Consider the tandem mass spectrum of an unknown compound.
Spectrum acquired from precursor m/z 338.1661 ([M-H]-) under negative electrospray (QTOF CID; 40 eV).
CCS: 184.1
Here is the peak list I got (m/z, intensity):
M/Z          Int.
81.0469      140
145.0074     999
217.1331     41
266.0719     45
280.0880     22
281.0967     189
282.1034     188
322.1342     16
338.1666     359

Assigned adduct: [M-H]-. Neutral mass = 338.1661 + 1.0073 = 339.1734 Da.
Formula: C15H25N5O2S, +1.4 ppm, RDBE 6 (one of 32 candidates at 10 ppm).
MS2 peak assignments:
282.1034 C11H16N5O2S-, loss of butene (C4H8)
281.0967 C11H15N5O2S-, loss of C4H9
266.0719 C10H12N5O2S-, loss of C5H12
145.0074 C4H5N2O2S-, loss of C11H19N3
81.0469 C4H5N2-, loss of C11H19N3O2S
Structural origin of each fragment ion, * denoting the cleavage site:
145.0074 *S(=O)(=O)c1cnn(C)c1
81.0469 *c1cnn(C)c1
Spectrum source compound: c1c(C(C)(C)C)nn(C(C)(C)C)c1NS(=O)(=O)c1cnn(C)c1, C15H25N5O2S.
